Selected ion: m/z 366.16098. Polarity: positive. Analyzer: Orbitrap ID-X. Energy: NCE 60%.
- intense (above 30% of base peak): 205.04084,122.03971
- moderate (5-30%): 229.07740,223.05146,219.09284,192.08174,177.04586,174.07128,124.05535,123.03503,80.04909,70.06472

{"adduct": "[M+H]+", "neutral_mass": "365.1540", "precursor_ion": "C21H21FN3O2+", "fragments": "229.07740 C13H10FN2O+; 219.09284 C12H12FN2O+; 205.04084 C10H6FN2O2+; 177.04586 C9H6FN2O+", "formula": "C21H20FN3O2", "rdbe": "13", "groups": "amide; benzene ring; pyrazole; aryl fluoride", "smiles": "n1c(C(=O)N2CCc3ccccc32)c(OCCC)cn1-c1ccc(F)cc1"}
